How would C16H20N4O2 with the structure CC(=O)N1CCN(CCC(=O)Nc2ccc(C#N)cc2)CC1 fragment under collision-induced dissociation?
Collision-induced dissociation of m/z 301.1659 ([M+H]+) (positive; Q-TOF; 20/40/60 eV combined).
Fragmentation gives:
86.0611	4	C4H8NO+
99.0929	30	C5H11N2+
112.0767	11	C6H10NO+
141.1031	100	C7H13N2O+
301.1672	20	C16H21N4O2+
Collision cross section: 183.9
